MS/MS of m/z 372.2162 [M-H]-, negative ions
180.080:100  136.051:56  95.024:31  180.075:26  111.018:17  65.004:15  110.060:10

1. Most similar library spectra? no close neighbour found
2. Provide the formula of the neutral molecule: C18H27N7O2
3. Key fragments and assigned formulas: 136.051 C6H6N3O-; 95.024 C4H3N2O-
4. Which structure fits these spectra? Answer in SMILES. CCc1nc(CN2CCCC(n3ncc(N4CCOCC4)cc3=O)C2)n[nH]1
5. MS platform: Bruker timsTOF Pro 2
6. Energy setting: 60 eV
7. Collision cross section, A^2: 189.9
